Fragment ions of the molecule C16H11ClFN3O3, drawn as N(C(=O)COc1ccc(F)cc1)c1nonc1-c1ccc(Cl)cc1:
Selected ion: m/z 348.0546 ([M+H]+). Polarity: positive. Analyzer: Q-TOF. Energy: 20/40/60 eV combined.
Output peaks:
Mz 208.028 Int 18 C9H7ClN3O+
Mz 190.017 Int 15
Mz 154.006 Int 23
Mz 125.040 Int 100 C7H6FO+
Mz 111.000 Int 29 C6H4Cl+
Mz 97.045 Int 30 C6H6F+
Mz 95.029 Int 62 C6H4F+
Mz 75.023 Int 15 C6H3+
